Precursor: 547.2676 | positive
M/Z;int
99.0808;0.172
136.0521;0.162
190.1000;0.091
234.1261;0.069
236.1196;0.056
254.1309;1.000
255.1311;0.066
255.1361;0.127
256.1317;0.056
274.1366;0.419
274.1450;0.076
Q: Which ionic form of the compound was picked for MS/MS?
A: [2M+H]+
Q: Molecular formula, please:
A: C12H17F2N3O2
Q: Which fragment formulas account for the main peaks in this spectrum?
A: 274.1366 C12H18F2N3O2+, 236.1196 C12H15FN3O+, 99.0808 C6H11O+
Q: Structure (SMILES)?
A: Cc1[nH]nc(C(F)F)c1NC(=O)C1OC(C)CC1C
Q: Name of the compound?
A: N-[3-(difluoromethyl)-5-methyl-1H-pyrazol-4-yl]-3,5-dimethyloxolane-2-carboxamide
Q: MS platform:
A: Bruker timsTOF Pro 2
Q: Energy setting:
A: 40 eV
Q: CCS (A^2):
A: 219.9
